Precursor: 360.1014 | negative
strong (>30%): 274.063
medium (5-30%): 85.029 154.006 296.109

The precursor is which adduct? [M-H]-. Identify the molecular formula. C19H20ClNO4. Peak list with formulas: 274.063 C15H13ClNO2-; 85.029 C4H5O2-. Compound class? Benzenoids > Benzene and substituted derivatives > Phenoxyacetic acid derivatives. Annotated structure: CC(C)(Oc1ccc(CCNC(=O)c2ccc(Cl)cc2)cc1)C(=O)O. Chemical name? bezafibrate. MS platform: Orbitrap ID-X. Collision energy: NCE 30%.
